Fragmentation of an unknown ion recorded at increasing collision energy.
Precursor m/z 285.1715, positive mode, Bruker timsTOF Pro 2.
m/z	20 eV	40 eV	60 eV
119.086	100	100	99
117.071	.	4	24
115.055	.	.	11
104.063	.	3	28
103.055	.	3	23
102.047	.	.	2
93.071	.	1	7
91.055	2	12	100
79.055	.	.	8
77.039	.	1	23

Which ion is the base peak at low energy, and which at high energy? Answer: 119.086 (C9H11+) and 91.055 (C7H7+), respectively.
{"adduct": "[M+H]+", "fragments": "119.086 C9H11+, 117.071 C9H9+, 115.055 C9H7+, 104.063 C8H8+, 103.055 C8H7+, 91.055 C7H7+, 77.039 C6H5+", "formula": "C16H20N4O", "smiles": "Cc1ccc(CN(C(=O)c2n[nH]nc2C)C2CC2)cc1C"}
